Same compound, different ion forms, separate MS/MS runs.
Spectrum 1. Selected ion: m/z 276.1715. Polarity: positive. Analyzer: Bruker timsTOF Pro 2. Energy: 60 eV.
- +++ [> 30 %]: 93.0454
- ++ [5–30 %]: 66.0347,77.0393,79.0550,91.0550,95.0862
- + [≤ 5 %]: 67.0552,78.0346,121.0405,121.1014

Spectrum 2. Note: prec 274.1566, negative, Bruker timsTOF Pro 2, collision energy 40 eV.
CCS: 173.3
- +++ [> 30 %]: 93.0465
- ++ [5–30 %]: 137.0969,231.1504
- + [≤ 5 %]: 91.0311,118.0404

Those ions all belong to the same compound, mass 275.1642 from 276.1715 as [M+H]+, 275.1639 from 274.1566 as [M-H]-.
{"formula": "C15H21N3O2", "fragments": "from the [M-H]- precursor, 231.1504 C14H19N2O-, 137.0969 C9H13O-, 93.0465 C5H5N2-", "smiles": "NC(=O)c1cccc(NC(=O)CCC2CCCCC2)n1"}
